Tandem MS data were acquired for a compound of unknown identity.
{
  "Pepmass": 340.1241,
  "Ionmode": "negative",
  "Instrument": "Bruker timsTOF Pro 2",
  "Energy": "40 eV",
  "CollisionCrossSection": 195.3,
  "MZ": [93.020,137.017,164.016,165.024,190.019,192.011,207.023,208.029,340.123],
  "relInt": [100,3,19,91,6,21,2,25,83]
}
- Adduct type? [M-H]-
- Neutral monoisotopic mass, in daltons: 341.1310
- PRECURSOR_FORMULA: C17H18N5OS-
- Give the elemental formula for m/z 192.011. C7H4N4OS-
- Precursor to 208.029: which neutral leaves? C10H12
- Which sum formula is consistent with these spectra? C17H19N5OS
- Proposed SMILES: Cc1ccc(C)c(C(C)NC(=O)c2sc(-c3nnc[nH]3)nc2C)c1
